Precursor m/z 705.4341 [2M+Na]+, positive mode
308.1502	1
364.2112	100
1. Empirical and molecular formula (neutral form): C19H27N5O
2. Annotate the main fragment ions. 364.2112 C19H27N5NaO+
3. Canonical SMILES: CC(C)(C)n1nc(C2CC2)cc1C(=O)N1CCCC1Cn1cccn1
4. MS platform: Bruker timsTOF Pro 2
5. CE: 40 eV
6. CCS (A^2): 270.6
